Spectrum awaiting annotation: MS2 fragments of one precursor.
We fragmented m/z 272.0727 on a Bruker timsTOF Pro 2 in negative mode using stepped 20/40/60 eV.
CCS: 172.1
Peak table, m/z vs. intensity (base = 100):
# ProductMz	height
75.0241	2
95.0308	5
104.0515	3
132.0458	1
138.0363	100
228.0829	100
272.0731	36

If [M-H]- is correct, the neutral compound is 272.0727 + 1.0073 = 273.0800 Da.
34 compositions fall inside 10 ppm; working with C15H12FNO3 (-0.5 ppm; RDBE 10).
MS2 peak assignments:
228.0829 C14H11FNO-, loss of carbon dioxide (CO2)
138.0363 C7H5FNO-, loss of C8H6O2
95.0308 C6H4F-, loss of C9H7NO3
Fragment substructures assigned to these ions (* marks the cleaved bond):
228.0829 *c1cccc(CNC(=O)c2cccc(F)c2)c1
138.0363 *NC(=O)c1cccc(F)c1
95.0308 *c1cccc(F)c1
Match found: C15H12FNO3 / O=C(O)c1cccc(CNC(=O)c2cccc(F)c2)c1
